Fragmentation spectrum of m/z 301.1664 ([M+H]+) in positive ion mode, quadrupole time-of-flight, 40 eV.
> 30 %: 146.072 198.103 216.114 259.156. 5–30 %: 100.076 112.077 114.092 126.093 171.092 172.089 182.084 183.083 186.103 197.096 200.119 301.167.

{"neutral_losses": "C2H2O (ketene) to 259.156", "formula": "C16H20N4O2", "groups": "amide; nitrile; pyridine; piperidine; morpholine", "smiles": "CC(=O)N1CCOC2CCN(c3nc(C)ccc3C#N)CC21", "name": "2-{4-acetyl-octahydro-2H-pyrido[4,3-b][1,4]oxazin-6-yl}-6-methylpyridine-3-carbonitrile"}
